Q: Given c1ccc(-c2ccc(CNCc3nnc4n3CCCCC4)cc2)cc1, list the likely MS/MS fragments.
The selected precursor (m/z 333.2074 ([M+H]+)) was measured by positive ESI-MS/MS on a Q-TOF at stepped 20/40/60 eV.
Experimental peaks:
BIG PEAKS (over 30%): 138.103 [C7H12N3+] 167.086 [C13H11+] 333.208 [C21H25N4+]
MID-SIZE PEAKS (5 to 30%): 83.049 [C3H5N3+] 96.056 [C4H6N3+] 152.062 [C12H8+] 165.070 [C13H9+]
SMALL PEAKS (up to 5%): 82.041 [C3H4N3+]
Collision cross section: 179.0
